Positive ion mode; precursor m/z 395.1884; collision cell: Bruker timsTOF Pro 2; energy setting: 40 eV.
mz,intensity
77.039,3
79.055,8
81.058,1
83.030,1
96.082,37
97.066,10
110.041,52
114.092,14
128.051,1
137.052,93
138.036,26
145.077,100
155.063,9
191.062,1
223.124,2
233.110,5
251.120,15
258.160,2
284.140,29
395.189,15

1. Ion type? [M+H]+
2. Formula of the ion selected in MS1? C22H24FN4O2+
3. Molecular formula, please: C22H23FN4O2
4. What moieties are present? amide, alcohol, benzene ring, pyridine, imidazole, aryl fluoride
5. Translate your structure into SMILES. O=C(Cc1ccc(F)cn1)NC1CC(Cn2ccnc2-c2ccccc2)CC1O
